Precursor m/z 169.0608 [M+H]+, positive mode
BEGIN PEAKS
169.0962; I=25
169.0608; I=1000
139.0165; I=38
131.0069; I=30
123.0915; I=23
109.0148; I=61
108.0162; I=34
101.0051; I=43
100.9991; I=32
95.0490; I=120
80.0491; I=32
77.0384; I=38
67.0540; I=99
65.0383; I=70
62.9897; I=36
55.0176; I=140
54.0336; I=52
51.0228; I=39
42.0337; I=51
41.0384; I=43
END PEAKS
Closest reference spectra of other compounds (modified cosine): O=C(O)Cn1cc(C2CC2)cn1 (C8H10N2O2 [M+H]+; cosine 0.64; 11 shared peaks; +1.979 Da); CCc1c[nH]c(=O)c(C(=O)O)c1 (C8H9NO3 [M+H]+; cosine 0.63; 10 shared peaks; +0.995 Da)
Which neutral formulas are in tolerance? C7H8N2O3 (+0.2 ppm), C5H10F2N2S (+1.5 ppm)
What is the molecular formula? C7H8N2O3
Calculated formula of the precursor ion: C7H9N2O3+
Detected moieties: carboxylic acid
Annotation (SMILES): Cc1n[nH]c(=O)c(C(=O)O)c1C
Identify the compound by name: 5,6-dimethyl-3-oxo-2,3-dihydropyridazine-4-carboxylic acid
Instrument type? Orbitrap ID-X, MSn scans merged into one pseudo-MS2
CE: stepped or merged NCE 20/40/45/60
